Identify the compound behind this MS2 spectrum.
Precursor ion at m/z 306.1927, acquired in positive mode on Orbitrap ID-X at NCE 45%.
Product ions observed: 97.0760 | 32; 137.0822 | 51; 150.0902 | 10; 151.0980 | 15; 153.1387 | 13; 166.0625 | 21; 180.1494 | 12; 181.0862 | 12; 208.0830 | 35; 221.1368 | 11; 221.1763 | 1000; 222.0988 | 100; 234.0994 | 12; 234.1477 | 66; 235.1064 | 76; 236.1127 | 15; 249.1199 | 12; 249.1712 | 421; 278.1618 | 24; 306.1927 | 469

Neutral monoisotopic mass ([M+H]+): 306.1927 - 1.0073 = 305.1854 Da
We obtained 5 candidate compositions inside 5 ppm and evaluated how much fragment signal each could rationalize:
C15H23N5O2 +0.8 ppm, 96%
C15H31NOS2 +2.3 ppm, 37%
C12H24FN5O3 -2.9 ppm, 6%
C10H24ClN9 +3.6 ppm, 41%
The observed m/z 234.0994 matches C10H12N5O2+, which is contained in C15H23N5O2 and absent from C10H24ClN9.
Best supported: C15H23N5O2, mass error +0.8 ppm, RDBE 7.
Diagnostic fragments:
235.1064 C10H13N5O2+, loss of C5H11
222.0988 C9H12N5O2+, loss of C6H12
208.0830 C8H10N5O2+, loss of C7H14
137.0822 C6H9N4+, loss of C9H15NO2
Fragment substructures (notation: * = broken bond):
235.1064 *N1CCCn2c1nc1c2c(=O)n(C)c(=O)n1C
With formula C15H23N5O2, the structure that explains the spectrum is CCCCCN1CCCn2c1nc1c2c(=O)n(C)c(=O)n1C.
